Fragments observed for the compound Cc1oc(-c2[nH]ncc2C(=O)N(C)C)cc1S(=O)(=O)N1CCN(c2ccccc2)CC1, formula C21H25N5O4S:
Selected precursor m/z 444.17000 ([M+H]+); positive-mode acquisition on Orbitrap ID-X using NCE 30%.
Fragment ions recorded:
46.06510 2 C2H8N+
120.08065 45 C8H10N+
159.09162 27 C10H11N2+
160.09952 13 C10H12N2+
161.10730 33 C10H13N2+
162.11508 100 C10H14N2+
175.05043 3 C9H7N2O2+
195.06531 4
225.06928 2 C10H13N2O2S+
282.05486 3
399.11303 15 C19H19N4O4S+
444.17040 12 C21H26N5O4S+
